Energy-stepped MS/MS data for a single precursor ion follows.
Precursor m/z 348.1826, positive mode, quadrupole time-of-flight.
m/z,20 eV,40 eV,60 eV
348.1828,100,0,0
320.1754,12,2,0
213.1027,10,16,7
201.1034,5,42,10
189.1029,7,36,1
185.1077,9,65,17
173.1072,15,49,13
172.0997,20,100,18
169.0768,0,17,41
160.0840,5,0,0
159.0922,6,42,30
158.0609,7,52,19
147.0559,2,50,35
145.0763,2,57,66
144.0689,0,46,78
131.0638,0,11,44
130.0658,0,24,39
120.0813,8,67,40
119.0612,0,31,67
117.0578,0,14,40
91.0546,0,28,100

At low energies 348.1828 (C20H22N5O+) dominates the spectrum; 91.0546 (C7H7+) does so at high energies.
Question: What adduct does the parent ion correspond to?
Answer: [M+H]+
Question: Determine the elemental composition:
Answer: C20H21N5O
Question: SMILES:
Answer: Cc1cccc(-n2cc(C(=O)Nc3ccccc3N3CCCC3)nn2)c1
Question: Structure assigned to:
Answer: 1-(3-methylphenyl)-N-[2-(pyrrolidin-1-yl)phenyl]-1H-1,2,3-triazole-4-carboxamide
